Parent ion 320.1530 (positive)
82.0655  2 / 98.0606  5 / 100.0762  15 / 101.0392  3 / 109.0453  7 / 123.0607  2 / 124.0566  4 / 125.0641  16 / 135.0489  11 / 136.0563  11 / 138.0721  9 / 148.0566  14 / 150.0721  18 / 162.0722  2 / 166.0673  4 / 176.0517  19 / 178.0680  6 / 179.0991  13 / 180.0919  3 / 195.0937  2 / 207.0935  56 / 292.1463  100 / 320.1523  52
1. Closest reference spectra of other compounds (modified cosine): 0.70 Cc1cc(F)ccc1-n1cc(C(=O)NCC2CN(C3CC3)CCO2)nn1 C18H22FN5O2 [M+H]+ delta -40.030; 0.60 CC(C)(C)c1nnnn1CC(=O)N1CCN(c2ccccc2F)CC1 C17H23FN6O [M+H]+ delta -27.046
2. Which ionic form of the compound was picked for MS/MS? [M+H]+
3. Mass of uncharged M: 319.1445
4. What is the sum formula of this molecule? C15H18FN5O2
5. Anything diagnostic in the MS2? 109.0453 = fluorobenzyl
6. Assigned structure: Cc1cc(F)ccc1-n1cc(C(=O)NCC2CNCCO2)nn1
7. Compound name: 1-(4-fluoro-2-methylphenyl)-N-[(morpholin-2-yl)methyl]-1H-1,2,3-triazole-4-carboxamide
8. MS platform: Bruker timsTOF Pro 2
9. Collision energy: stepped 20/40/60 eV
10. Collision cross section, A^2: 181.8
